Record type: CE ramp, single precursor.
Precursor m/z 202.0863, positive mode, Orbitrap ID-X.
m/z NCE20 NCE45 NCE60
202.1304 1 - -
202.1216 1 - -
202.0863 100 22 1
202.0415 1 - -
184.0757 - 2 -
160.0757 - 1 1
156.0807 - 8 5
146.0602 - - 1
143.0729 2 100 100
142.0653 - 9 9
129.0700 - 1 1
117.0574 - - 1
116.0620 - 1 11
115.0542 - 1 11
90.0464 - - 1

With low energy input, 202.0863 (C12H12NO2+) is the prominent product ion; with high energy input, 143.0729 (C10H9N+) is.
1. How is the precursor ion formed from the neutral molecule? [M+H]+
2. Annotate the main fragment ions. 143.0729 C10H9N+
3. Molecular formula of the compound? C12H11NO2
4. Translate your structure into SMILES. c1ncc(CCC(=O)O)c2ccccc12
